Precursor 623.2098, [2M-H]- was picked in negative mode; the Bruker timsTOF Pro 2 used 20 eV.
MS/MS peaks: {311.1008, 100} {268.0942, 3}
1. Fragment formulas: 311.1008 C13H11N8O2-
2. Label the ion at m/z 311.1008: C13H11N8O2-
3. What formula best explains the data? C13H12N8O2
4. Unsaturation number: 12
5. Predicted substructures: amide; benzene ring; pyrazole
6. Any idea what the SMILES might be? NC(=O)c1cc(C(=O)NCc2nnn[nH]2)nn1-c1ccccc1
